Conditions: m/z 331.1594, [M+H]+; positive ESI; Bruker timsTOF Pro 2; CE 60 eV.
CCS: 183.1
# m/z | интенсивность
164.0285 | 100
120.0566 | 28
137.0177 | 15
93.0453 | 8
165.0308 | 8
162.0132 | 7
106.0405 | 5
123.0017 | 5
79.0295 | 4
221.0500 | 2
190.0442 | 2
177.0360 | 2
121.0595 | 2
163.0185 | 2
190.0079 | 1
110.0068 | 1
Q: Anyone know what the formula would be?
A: C17H22N4OS
Q: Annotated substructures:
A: amide; thiazole; pyrimidine
Q: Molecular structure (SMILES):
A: CCC1CCC(N(C)C(=O)c2cnc(-c3ncccn3)s2)CC1
